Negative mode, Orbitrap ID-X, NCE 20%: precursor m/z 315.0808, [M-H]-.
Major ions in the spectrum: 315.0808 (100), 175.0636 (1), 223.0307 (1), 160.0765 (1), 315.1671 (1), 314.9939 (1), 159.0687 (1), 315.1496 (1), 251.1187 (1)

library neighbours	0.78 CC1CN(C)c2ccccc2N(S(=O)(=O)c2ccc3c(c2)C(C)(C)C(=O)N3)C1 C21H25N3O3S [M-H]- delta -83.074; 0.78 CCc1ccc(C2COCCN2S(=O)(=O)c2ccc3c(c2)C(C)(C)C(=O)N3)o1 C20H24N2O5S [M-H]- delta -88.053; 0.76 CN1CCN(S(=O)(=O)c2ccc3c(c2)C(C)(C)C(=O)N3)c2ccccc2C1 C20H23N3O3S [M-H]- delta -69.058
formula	C16H16N2O3S
smiles	O=C(Nc1ccc(S(=O)(=O)Nc2ccccc2)cc1)C1CC1
